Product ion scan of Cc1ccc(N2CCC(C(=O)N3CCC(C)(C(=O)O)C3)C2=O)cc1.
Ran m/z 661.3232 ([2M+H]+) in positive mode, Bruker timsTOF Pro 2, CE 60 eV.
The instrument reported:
84.0816:14[C5H10N+] 130.0876:16[C6H12NO2+] 156.0817:13[C11H10N+] 285.1604:100[C17H21N2O2+]
Collision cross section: 241.5
